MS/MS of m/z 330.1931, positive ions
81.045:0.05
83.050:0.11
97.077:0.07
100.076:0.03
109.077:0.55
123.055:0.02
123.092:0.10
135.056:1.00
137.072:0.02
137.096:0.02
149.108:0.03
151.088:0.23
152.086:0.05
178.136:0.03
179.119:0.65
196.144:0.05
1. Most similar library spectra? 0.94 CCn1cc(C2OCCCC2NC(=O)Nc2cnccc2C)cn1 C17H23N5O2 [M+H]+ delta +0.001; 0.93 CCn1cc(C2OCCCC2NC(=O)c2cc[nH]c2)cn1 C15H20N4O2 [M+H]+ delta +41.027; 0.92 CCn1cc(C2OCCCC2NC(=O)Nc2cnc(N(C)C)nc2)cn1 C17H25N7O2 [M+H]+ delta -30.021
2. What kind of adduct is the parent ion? [M+H]+
3. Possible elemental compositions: C11H29Cl2N7 (-1.0 ppm), C9H25ClFN9O (+1.1 ppm), C17H23N5O2 (+2.0 ppm), C13H29ClFN3O3 (-7.1 ppm); 26 CHNOPSFCl formulas within 10 ppm
4. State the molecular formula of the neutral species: C17H23N5O2
5. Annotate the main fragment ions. 196.144 C10H18N3O+; 179.119 C10H15N2O+; 151.088 C8H11N2O+; 135.056 C7H7N2O+; 123.092 C7H11N2+; 109.077 C6H9N2+; 97.077 C5H9N2+; 83.050 C5H7O+
6. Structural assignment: O1CCCC(NC(=O)Nc2ccc(C)nc2)C1c1cnn(CC)c1
7. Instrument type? Bruker timsTOF Pro 2
8. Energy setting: 40 eV
9. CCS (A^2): 179.6
